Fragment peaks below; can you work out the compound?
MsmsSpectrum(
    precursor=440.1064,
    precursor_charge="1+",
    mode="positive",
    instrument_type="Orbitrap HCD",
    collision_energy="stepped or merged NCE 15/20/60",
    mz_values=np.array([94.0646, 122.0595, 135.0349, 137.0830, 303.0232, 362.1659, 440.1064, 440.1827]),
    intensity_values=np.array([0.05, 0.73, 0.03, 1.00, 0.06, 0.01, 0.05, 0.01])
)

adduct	[M+H]+
neutral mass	439.1002
precursor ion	C22H19FN3O4S+
formula	C22H18FN3O4S
rdbe	15
groups	methoxy; aniline nitrogen; sulfonamide; benzene ring; aryl fluoride
name	2-[3-(4-FLUOROPHENYL)-1,2,4-OXADIAZOL-5-YL]-N-(2-METHOXY-5-METHYLPHENYL)BENZENE-1-SULFONAMIDE
smiles	c1(NS(=O)(=O)c2ccccc2-c2nc(-c3ccc(F)cc3)no2)cc(C)ccc1OC
